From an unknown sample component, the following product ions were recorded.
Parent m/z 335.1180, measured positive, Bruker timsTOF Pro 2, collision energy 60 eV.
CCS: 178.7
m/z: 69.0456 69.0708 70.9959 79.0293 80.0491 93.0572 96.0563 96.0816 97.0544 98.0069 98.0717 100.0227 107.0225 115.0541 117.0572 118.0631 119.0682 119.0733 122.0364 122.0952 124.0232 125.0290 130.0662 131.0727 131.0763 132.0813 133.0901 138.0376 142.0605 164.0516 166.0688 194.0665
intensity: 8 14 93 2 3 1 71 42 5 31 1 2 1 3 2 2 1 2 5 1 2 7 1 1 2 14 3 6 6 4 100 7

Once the [M+H]+ adduct is accounted for, M = 335.1180 - 1.0073 = 334.1107 Da.
Elemental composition C15H18N4O3S (+2.3 ppm, RDBE 9), picked from 79 formulas within 10 ppm.
Breaking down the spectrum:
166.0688 C9H12NS+, loss of C6H7N3O3
98.0069 C4H4NS+, loss of C11H15N3O3
96.0563 C4H6N3+, loss of C11H13NO3S
69.0708 C5H9+, loss of C10H10N4O3S
69.0456 C3H5N2+, loss of C12H14N2O3S
Explained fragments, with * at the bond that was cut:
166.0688 *Cc1csc(C2CCCC2)n1
98.0069 *Cc1csc(*)n1
96.0563 *Cn1ccc(N*)n1
69.0708 *C1CCCC1
Match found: C15H18N4O3S / n1(CC(=O)O)ccc(NC(=O)Cc2csc(C3CCCC3)n2)n1
